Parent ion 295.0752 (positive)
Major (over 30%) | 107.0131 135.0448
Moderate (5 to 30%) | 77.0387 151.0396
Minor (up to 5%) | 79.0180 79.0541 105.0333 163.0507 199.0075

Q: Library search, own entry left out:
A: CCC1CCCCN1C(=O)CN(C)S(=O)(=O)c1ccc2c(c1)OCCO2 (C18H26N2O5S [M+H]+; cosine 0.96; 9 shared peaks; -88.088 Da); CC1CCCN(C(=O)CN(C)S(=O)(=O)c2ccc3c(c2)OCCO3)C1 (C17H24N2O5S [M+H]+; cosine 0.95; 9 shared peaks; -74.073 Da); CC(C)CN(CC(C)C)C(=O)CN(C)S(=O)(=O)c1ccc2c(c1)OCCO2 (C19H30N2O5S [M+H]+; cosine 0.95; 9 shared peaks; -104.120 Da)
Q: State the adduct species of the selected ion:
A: [M+H]+
Q: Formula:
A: C13H14N2O4S
Q: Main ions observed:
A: 135.0448 C8H7O2+, 107.0131 C6H3O2+, 79.0180 C5H3O+, 77.0387 C6H5+
Q: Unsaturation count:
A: 8
Q: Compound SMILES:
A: Cc1cc(C)n(S(=O)(=O)c2ccc3c(c2)OCCO3)n1
Q: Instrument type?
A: Bruker timsTOF Pro 2
Q: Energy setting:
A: 40 eV
Q: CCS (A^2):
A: 160.8
